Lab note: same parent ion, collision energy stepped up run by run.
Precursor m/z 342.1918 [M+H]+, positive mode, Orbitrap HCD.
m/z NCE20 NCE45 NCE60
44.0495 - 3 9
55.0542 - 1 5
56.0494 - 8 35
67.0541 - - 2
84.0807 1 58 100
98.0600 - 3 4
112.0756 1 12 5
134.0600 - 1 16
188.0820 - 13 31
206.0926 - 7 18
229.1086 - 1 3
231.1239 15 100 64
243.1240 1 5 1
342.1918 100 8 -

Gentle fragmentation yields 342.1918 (C18H24N5O2+) as the main ion, while stronger fragmentation makes 84.0807 (C5H10N+) the main ion.
1. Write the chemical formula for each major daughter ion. 231.1239 C12H15N4O+; 188.0820 C10H10N3O+; 134.0600 C8H8NO+; 112.0756 C6H10NO+; 84.0807 C5H10N+; 56.0494 C3H6N+
2. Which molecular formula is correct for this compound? C18H23N5O2
3. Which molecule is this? 3-[3-(4-METHOXYPHENYL)-5H,6H,7H,8H-[1,2,4]TRIAZOLO[4,3-A]PYRAZINE-7-CARBONYL]PIPERIDINE
4. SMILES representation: C1CCC(C(=O)N2CCn3c(nnc3-c3ccc(OC)cc3)C2)CN1
